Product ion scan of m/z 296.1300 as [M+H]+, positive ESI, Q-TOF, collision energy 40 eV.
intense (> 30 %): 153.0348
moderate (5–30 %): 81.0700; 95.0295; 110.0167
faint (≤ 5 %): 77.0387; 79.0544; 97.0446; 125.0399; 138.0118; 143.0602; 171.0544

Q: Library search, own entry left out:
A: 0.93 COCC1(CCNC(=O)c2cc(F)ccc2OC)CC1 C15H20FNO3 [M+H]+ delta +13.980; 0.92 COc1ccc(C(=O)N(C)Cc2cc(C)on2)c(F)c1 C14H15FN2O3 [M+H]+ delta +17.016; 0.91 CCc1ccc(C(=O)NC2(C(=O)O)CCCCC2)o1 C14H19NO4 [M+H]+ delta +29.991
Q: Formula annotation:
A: C15H18FNO4
Q: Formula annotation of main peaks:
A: 153.0348 C8H6FO2+, 110.0167 C6H3FO+, 97.0446 C6H6F+, 95.0295 C6H4F+, 81.0700 C6H9+
Q: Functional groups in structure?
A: carboxylic acid, amide, methoxy, benzene ring, aryl fluoride
Q: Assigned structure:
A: COc1ccc(F)cc1C(=O)NC1CCC(C(=O)O)CC1
